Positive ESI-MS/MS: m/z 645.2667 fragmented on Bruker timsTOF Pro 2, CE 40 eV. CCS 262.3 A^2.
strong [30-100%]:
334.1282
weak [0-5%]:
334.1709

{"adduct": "[2M+Na]+", "formula": "C16H17N5O2"}
